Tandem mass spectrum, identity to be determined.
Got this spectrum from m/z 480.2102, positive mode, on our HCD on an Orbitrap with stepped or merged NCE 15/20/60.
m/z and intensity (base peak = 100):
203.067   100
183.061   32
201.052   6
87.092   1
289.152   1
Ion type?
[M+H]+
What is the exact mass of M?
479.2020
Parent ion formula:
C27H28F2N3O3+
Dominant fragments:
203.067 C13H9F2+, 201.052 C13H7F2+, 183.061 C13H8F+
Which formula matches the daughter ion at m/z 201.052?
C13H7F2+
Anyone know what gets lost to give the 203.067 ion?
C14H19N3O3
Deduce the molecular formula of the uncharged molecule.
C27H27F2N3O3
Total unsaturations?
15
Detected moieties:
carboxylic acid; tertiary amine; urea; benzene ring; piperazine; aryl fluoride
In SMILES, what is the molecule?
O=C(O)C(Cc1ccccc1)NC(=O)N1CCN(C(c2ccc(F)cc2)c2ccc(F)cc2)CC1
